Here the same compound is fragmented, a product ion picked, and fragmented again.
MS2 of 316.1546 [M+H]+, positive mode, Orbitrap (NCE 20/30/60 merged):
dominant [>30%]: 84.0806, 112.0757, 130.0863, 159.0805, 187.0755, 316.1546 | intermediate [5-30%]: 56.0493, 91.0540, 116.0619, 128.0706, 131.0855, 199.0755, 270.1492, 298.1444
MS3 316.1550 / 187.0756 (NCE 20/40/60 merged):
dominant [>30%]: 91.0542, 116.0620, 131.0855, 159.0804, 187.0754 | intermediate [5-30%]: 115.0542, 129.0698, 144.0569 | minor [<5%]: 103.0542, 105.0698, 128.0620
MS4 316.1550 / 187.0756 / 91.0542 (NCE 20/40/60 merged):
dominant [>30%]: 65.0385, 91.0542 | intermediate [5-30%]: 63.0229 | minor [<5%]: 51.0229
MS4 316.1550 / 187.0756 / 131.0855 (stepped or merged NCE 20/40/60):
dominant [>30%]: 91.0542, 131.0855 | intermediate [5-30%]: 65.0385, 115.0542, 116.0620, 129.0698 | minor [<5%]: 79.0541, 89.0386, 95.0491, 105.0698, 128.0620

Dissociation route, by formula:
C18H22NO4+, minus C6H11NO2 gives C12H11O2+, minus C2O2 gives C10H11+
- Based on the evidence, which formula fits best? C18H21NO4
- Top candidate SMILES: Cc1ccc2c(CC(=O)N3CCCC(C(=O)O)C3)coc2c1C
